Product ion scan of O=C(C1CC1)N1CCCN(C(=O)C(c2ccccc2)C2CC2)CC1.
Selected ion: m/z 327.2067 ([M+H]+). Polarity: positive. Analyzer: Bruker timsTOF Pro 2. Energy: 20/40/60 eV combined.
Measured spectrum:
Ion at 84.081, int. 2
Ion at 91.055, int. 53
Ion at 101.108, int. 20
Ion at 115.055, int. 5
Ion at 116.062, int. 12
Ion at 126.092, int. 12
Ion at 127.088, int. 9
Ion at 128.063, int. 2
Ion at 129.070, int. 11
Ion at 131.086, int. 100
Ion at 159.081, int. 13
Ion at 169.134, int. 71
Ion at 195.114, int. 3
Ion at 259.181, int. 19
Ion at 327.207, int. 45
CCS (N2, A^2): 173.9
